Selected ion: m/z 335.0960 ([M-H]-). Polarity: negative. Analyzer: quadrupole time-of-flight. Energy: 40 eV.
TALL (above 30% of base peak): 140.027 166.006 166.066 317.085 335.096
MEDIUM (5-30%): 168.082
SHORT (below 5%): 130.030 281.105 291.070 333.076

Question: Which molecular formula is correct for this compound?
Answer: C20H17ClN2O
Question: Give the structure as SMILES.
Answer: Cc1cc(Cl)ccc1NC(=O)c1cccc(-c2ccccn2)c1C
